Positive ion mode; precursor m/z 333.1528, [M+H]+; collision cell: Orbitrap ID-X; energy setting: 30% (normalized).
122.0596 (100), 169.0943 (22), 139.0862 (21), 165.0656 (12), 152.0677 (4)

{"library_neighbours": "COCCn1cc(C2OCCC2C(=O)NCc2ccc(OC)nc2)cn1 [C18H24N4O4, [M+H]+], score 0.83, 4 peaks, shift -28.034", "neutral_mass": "332.1460", "formula": "C14H19F3N4O2", "smiles": "Cc1c[nH]c(=O)c(CNC(=O)NC2CCN(CC(F)(F)F)C2)c1"}
